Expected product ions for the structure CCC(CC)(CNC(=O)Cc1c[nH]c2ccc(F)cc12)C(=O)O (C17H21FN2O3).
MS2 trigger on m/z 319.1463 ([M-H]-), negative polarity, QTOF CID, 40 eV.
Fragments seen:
mz_values: [115.0771,126.0355,144.1032,146.0412,148.0562,174.0373,191.0624]
intensity_values: [0.06,0.11,1.00,0.51,0.36,0.05,0.11]
ann: ["C6H11O2-",null,"C7H14NO2-","C9H5FN-","C9H7FN-","C10H5FNO-","C10H8FN2O-"]
CCS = 175.1
